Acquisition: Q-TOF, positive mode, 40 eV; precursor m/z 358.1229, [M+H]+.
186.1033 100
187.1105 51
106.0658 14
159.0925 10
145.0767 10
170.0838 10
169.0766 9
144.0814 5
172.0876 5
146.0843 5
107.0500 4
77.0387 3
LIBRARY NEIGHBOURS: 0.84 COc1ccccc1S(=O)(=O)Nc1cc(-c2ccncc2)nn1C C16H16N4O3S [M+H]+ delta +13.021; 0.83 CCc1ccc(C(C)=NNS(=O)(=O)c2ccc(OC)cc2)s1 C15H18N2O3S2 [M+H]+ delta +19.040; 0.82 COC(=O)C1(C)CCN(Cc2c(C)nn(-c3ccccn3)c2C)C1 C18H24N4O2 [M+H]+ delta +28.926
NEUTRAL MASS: 357.1147
FORMULA: C18H19N3O3S
GROUPS: methoxy; sulfonamide; benzene ring; pyrazole
SMILES: COc1ccc(S(=O)(=O)Nc2cc(C)nn2-c2ccc(C)cc2)cc1
